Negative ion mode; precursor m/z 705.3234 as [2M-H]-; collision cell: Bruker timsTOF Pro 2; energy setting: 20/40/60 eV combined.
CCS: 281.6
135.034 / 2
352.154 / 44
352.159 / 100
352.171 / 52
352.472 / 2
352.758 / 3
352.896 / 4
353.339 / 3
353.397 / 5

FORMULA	C19H20FN5O
